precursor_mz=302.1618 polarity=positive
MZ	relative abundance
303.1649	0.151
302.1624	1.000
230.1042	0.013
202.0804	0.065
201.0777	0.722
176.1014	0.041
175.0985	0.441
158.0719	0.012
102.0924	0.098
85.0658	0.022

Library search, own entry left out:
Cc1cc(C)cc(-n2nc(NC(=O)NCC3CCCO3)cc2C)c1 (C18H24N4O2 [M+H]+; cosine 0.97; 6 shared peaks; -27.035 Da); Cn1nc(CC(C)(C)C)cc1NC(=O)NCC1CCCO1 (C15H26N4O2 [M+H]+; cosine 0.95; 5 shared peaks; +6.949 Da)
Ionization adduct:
[M+H]+
Write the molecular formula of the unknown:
C15H19N5O2
What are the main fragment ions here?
201.0777 C10H9N4O+, 175.0985 C9H11N4+, 102.0924 C5H12NO+
Compound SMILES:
O=C(NCc1ccnc(-n2cccn2)c1)NCC1CCOC1
Which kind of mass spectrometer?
Bruker timsTOF Pro 2
Collision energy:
20 eV
CCS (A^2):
164.9
